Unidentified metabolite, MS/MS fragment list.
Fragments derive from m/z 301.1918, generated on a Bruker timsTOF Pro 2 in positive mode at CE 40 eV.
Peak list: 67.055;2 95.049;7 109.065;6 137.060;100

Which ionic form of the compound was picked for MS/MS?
[M+H]+
Neutral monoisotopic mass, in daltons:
300.1838
Give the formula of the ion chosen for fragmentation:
C18H25N2O2+
Which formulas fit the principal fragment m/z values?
137.060 C8H9O2+, 109.065 C7H9O+, 95.049 C6H7O+
What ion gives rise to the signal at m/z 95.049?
C6H7O+
Mass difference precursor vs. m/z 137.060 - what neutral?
C10H16N2
Formula:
C18H24N2O2
Ring/double-bond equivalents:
8
Which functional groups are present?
amide, tertiary amine, benzene ring, furan
Translate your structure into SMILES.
Cc1oc(C)c(C(=O)NCC(c2ccccc2)N(C)C)c1C
Compound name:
N-[2-(dimethylamino)-2-phenylethyl]-2,4,5-trimethylfuran-3-carboxamide
